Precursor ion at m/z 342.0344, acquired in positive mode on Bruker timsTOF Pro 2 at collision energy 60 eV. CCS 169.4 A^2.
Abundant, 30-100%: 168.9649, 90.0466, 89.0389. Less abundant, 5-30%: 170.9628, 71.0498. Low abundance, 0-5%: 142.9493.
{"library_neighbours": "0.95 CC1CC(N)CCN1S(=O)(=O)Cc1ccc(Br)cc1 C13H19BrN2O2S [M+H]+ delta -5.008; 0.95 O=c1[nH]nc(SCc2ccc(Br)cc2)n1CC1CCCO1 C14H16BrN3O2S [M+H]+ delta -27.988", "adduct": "[M+H]+", "formula": "C14H16BrNO4", "smiles": "O=C(O)CN(Cc1cccc(Br)c1)C(=O)C1CCCO1"}
